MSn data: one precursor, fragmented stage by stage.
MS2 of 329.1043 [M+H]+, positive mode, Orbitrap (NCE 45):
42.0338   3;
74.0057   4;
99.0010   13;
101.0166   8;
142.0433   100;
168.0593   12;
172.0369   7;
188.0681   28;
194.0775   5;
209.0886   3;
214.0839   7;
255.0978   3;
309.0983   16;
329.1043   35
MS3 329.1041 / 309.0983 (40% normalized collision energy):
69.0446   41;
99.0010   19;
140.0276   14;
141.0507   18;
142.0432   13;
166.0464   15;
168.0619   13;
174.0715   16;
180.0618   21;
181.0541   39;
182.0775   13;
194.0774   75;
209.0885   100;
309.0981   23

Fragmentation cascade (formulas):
C14H16F3N4S+, minus FH gives C14H15F2N4S+
Q: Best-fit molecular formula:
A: C14H15F3N4S
Q: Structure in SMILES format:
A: Cc1nnc(N2CCN(c3cccc(C(F)(F)F)c3)CC2)s1
